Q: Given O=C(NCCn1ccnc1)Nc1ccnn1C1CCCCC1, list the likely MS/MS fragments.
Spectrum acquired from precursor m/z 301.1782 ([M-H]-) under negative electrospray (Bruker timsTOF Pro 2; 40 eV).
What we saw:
INTENSE (>30%)	82.0418 [C3H4N3-]
MODERATE (5-30%)	164.1196 [C9H14N3-],67.0303 [C3H3N2-]
CCS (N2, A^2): 178.4
